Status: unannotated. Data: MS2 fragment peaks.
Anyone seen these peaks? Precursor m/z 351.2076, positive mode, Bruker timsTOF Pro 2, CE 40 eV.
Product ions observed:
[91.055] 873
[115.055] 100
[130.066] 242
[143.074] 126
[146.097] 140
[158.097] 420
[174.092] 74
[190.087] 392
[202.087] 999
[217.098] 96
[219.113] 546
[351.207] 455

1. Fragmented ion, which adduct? [M+H]+
2. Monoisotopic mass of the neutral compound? 350.1994
3. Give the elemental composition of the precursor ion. C22H27N2O2+
4. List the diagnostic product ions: 91.055 = benzyl/tropylium
5. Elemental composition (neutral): C22H26N2O2
6. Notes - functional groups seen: tertiary amine; carbamate; benzene ring
7. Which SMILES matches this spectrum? CC(Cc1ccccc1)CN1CCc2c(cccc2N2CCOC2=O)C1
